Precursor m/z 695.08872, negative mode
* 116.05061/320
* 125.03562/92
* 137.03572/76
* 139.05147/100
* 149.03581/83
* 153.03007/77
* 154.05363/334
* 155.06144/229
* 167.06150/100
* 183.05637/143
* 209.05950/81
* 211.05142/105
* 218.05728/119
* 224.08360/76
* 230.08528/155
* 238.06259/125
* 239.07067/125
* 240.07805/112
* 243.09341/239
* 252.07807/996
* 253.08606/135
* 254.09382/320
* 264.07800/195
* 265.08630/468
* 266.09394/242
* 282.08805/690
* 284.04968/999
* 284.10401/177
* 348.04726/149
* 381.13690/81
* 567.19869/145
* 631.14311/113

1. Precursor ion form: [M-H]-
2. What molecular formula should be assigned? C30H28N6O6S4
3. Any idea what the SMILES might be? CN1C(=O)C23CC4(C56CC78SSC(CO)(C(=O)N7C5Nc5ccccc56)N(C)C8=O)c5ccccc5NC4N2C(=O)C1(CO)SS3
4. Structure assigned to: Chaetocin
5. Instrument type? Orbitrap ID-X, MSn scans merged into one pseudo-MS2
6. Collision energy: merged NCE 15/20/40/60
